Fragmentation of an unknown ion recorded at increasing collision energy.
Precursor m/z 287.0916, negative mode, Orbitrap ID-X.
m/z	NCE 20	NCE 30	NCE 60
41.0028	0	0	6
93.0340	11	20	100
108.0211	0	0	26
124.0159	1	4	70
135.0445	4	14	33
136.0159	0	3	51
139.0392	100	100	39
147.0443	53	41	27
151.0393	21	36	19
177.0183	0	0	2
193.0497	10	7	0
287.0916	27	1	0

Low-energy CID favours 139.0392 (C7H7O3-), whereas high-energy CID favours 93.0340 (C6H5O-).
Which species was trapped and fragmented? [M-H]-. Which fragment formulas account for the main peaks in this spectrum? 151.0393 C8H7O3-; 147.0443 C9H7O2-; 139.0392 C7H7O3-; 136.0159 C7H4O3-; 135.0445 C8H7O2-; 124.0159 C6H4O3-; 108.0211 C6H4O2-; 93.0340 C6H5O-. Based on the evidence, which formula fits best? C16H16O5. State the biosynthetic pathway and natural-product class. Shikimates and Phenylpropanoids; Flavonoids. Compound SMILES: COc1cc(O)cc(O)c1CCC(=O)c1ccc(O)cc1. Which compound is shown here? Loureirin D. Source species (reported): Dracaena cochinchinensis.
